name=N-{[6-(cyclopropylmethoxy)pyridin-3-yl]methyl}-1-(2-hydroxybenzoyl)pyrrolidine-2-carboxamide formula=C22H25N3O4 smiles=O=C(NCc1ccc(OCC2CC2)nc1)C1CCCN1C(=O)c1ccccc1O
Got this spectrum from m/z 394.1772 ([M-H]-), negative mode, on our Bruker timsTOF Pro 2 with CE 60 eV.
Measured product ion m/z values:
strong (>30%): 114.057 121.041 [C6H5N2O-] 148.077 [C9H10NO-]
medium (5-30%): 76.021 [C5H2N-] 93.022 [C5H3NO-] 93.036 [C6H5O-] 118.029 [C7H4NO-] 121.030 [C7H5O2-] 195.057 [C12H7N2O-] 224.059 274.156 [C15H20N3O2-]
weak (<5%): 107.038 [C6H5NO-] 144.044 [C9H6NO-] 170.060 [C11H8NO-] 218.093 [C11H12N3O2-] 246.126 [C13H16N3O2-] 297.127
